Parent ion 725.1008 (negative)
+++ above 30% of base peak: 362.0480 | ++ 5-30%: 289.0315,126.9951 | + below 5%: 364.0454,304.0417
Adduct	[2M-H]-
Formula	C14H18ClNO6S
Smiles	O=C(O)CNS(=O)(=O)c1cc(Cl)ccc1OCC1CCCCO1
Instrument	Bruker timsTOF Pro 2
Collision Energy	stepped 20/40/60 eV
Ccs	247.1
